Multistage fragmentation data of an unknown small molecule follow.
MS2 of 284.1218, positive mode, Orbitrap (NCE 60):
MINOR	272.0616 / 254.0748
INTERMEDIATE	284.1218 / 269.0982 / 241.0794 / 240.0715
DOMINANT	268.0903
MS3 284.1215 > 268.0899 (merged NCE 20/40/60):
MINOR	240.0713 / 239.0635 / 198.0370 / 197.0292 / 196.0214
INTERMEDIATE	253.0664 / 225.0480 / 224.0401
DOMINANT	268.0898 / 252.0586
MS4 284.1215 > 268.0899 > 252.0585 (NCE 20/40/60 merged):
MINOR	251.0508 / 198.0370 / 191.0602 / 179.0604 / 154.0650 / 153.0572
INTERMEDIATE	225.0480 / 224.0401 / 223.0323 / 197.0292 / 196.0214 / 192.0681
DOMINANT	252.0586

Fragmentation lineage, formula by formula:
C16H18N3S+ -(CH4)-> C15H14N3S+ -(CH4)-> C14H10N3S+
Q: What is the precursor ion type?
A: [M]+
Q: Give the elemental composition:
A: C16H18N3S+
Q: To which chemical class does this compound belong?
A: Organoheterocyclic compounds > Benzothiazines
Q: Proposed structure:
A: CN(C)c1ccc2nc3ccc(=[N+](C)C)cc-3sc2c1
